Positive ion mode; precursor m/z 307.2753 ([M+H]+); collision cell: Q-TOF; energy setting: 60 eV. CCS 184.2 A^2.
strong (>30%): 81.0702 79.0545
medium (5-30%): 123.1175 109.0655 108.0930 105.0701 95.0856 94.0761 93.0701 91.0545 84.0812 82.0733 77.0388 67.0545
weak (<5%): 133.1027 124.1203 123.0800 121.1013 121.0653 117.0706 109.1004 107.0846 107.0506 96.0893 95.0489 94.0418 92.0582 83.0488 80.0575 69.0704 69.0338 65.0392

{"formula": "C19H34N2O", "precursor_ion": "C19H35N2O+", "fragments": "95.0856 C7H11+; 81.0702 C6H9+; 79.0545 C6H7+", "diagnostic_ions": "84.0812 = tetrahydropyridinium (piperidine type)", "smiles": "CC(C)=CC1C(C(=O)NC2CC(C)(C)NC(C)(C)C2)C1(C)C"}
